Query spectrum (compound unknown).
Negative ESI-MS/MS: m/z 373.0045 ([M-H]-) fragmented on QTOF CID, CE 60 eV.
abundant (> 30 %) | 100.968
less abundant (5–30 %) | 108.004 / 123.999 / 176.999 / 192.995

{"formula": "C13H9F3N4O2S2", "rdbe": "10", "name": "N-{[1,2,4]triazolo[4,3-a]pyridin-3-yl}-4-[(trifluoromethyl)sulfanyl]benzene-1-sulfonamide", "smiles": "O=S(=O)(Nc1nnc2ccccn12)c1ccc(SC(F)(F)F)cc1"}
